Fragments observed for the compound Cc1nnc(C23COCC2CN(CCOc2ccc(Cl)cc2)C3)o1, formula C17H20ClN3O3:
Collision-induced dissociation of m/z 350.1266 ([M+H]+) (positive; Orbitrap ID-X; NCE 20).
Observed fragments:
350.126   100 = C17H21ClN3O3+
222.124   11 = C11H16N3O2+
